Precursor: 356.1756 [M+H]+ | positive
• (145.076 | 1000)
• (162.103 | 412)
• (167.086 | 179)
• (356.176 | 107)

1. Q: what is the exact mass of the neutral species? 355.1685
2. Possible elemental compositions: C23H21N3O (-0.4 ppm), C10H20F3N9O2 (-2.5 ppm), C11H24F2N7O2P (-3.9 ppm), C12H23F2N5O5 (+4.5 ppm); 23 CHNOPSFCl formulas within 5 ppm
3. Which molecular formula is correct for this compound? C23H21N3O
4. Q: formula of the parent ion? C23H22N3O+
5. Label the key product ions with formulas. 167.086 C13H11+; 162.103 C9H12N3+; 145.076 C9H9N2+
6. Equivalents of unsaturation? 15
7. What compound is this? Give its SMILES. O=C(NCCc1nc2ccccc2[nH]1)C(c1ccccc1)c1ccccc1
8. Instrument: Orbitrap ID-X
9. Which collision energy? NCE 30
